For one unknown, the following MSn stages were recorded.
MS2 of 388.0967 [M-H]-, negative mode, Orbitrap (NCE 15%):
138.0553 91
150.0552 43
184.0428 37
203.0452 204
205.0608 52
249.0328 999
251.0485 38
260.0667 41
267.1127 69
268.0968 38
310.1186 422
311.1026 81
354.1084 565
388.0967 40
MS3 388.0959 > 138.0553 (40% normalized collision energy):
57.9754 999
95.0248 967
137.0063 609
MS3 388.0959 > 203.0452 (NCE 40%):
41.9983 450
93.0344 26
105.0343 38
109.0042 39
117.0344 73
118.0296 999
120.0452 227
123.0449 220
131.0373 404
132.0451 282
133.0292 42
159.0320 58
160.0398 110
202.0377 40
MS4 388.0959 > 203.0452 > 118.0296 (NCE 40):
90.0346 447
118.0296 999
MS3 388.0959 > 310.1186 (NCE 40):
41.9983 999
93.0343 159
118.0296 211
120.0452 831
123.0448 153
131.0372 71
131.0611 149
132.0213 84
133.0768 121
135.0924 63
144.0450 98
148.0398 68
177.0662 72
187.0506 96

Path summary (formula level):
C18H18N3O5S- -(C11H10N2O3S)-> C7H8NO2-
C18H18N3O5S- -(C8H11NO2S)-> C10H7N2O3- -(C3H3NO2)-> C7H4NO-
C18H18N3O5S- -(CH2O2S)-> C17H16N3O3-
{"formula": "C18H19N3O5S", "class": "Beta lactams", "smiles": "CC=CC1=C(C(=O)O)N2C(=O)C(NC(=O)C(N)c3ccc(O)cc3)C2SC1", "name": "Cefprozil"}
